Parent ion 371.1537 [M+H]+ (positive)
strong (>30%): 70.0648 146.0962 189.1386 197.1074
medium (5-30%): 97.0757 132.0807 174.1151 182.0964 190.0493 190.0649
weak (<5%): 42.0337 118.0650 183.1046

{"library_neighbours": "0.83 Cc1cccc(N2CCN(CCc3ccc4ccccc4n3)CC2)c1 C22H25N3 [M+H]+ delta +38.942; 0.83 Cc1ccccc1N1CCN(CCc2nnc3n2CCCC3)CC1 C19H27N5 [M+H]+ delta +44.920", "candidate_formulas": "C19H22N4O2S (+0.2 ppm), C11H24ClFN8OS (-0.6 ppm), C27H18N2 (-1.6 ppm); 44 CHNOPSFCl formulas within 5 ppm", "formula": "C19H22N4O2S", "groups": "tertiary amine; aniline nitrogen; sulfonamide; benzene ring; piperazine", "smiles": "Cc1ccccc1N1CCN(CC2=NS(=O)(=O)c3ccccc3N2)CC1", "instrument": "Orbitrap ID-X", "collision_energy": "NCE 45"}
